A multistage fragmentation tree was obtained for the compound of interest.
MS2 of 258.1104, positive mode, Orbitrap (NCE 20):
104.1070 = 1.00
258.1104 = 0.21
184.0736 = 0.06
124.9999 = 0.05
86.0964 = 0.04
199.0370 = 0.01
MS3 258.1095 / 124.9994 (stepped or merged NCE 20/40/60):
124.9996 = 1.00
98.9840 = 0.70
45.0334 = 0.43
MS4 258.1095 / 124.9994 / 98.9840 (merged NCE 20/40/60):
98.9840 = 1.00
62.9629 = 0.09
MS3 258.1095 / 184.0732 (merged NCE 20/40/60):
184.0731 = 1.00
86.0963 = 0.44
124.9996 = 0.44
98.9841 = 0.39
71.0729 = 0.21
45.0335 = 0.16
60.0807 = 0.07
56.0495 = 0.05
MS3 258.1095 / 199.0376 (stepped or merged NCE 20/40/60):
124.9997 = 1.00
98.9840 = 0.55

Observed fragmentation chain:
C8H21NO6P+, minus C6H15NO2 gives C2H6O4P+, minus C2H2 gives H4O4P+
C8H21NO6P+, minus C3H6O2 gives C5H15NO4P+
C8H21NO6P+, minus C3H9N gives C5H12O6P+
Q: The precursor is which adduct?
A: [M]+
Q: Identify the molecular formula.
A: C8H21NO6P+
Q: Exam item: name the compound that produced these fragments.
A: Choline Alfoscerate
Q: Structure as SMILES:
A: C[N+](C)(C)CCOP(=O)(O)OCC(O)CO
